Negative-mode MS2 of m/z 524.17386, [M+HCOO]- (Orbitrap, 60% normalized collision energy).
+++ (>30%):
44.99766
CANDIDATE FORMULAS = C22H30ClN5O3S (-0.3 ppm), C15H30FN3O13 (-1.3 ppm), C19H28ClF2N5O5 (+2.0 ppm), C23H25N7O3S (+3.5 ppm); 129 CHNOPSFCl formulas within 5 ppm
FORMULA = C22H30ClN5O3S
SMILES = CC(C)n1cnc(S(=O)(=O)N2CCC(C(=O)N3CCN(c4cccc(Cl)c4)CC3)CC2)c1
NAME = 1-(3-CHLOROPHENYL)-4-(1-{[1-(PROPAN-2-YL)-1H-IMIDAZOL-4-YL]SULFONYL}PIPERIDINE-4-CARBONYL)PIPERAZINE
